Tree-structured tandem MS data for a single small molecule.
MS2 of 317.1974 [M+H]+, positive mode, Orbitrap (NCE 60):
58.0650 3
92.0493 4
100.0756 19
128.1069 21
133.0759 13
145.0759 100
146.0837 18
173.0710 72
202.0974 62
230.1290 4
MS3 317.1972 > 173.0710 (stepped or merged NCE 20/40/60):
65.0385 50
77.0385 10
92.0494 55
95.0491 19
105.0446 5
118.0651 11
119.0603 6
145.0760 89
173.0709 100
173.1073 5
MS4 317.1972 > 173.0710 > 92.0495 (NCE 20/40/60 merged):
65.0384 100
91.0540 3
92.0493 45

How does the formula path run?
C17H25N4O2+ -(C7H16N2O)-> C10H9N2O+
1. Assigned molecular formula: C17H24N4O2
2. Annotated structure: Cc1nc2ccccc2n1CC(=O)NCCCN1CCOCC1
